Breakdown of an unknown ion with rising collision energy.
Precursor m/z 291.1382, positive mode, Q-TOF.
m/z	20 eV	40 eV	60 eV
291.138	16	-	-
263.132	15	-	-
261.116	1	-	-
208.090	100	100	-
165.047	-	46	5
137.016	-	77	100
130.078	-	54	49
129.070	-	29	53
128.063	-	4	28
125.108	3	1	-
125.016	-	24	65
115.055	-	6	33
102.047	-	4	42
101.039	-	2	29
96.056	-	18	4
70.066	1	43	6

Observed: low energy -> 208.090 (C12H15ClN+) base peak; high energy -> 137.016 (C8H6Cl+) base peak.
adduct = [M+H]+
fragments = 208.090 C12H15ClN+; 165.047 C10H10Cl+; 137.016 C8H6Cl+; 130.078 C10H10+; 129.070 C10H9+; 128.063 C10H8+; 125.016 C7H6Cl+; 115.055 C9H7+
formula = C15H19ClN4
smiles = Cn1nncc1CN1CCC(c2ccc(Cl)cc2)CC1
